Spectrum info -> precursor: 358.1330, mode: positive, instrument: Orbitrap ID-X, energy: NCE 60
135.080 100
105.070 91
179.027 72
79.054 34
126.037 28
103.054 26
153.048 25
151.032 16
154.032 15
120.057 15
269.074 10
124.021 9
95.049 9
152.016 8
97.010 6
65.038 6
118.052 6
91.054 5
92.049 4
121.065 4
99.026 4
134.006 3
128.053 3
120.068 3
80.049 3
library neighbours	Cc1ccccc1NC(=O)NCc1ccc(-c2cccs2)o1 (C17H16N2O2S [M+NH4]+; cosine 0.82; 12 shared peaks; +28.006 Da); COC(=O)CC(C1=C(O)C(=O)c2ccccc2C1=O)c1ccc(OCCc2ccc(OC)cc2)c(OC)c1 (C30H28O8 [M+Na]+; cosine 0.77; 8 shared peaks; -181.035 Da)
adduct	[M+H]+
formula	C17H19N5O2S
precursor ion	C17H20N5O2S+
fragments	154.032 C7H8NOS+, 135.080 C9H11O+, 126.037 C6H8NS+, 124.021 C6H6NS+, 105.070 C8H9+, 103.054 C8H7+, 95.049 C6H7O+, 79.054 C6H7+
diagnostic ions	121.065 = methoxybenzyl; 91.054 = benzyl/tropylium
groups	amide, methoxy, benzene ring, thiophene
smiles	c1(C)sc(-n2cnnn2)c(C(=O)NCCc2ccc(OC)cc2)c1C
